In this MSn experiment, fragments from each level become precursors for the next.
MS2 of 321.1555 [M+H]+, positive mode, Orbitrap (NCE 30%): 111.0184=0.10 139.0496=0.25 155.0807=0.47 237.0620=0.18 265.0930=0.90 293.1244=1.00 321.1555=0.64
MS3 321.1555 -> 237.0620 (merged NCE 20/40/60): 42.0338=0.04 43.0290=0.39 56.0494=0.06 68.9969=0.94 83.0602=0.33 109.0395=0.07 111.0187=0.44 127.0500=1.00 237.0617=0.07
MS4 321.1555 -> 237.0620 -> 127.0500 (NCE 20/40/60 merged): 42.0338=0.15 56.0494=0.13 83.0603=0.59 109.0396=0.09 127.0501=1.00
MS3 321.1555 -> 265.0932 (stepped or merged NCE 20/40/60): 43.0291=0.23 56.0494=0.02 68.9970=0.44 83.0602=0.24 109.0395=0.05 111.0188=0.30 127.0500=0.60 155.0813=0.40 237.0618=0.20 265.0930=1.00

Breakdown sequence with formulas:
C15H21N4O4+ -(C4H8)-> C11H13N4O4+
{"formula": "C15H20N4O4", "smiles": "CCOC(=O)c1cnn(-c2nc(OCC)cc(OCC)n2)c1C", "name": "ethyl 1-(4,6-diethoxy-2-pyrimidinyl)-5-methyl-1H-pyrazole-4-carboxylate"}
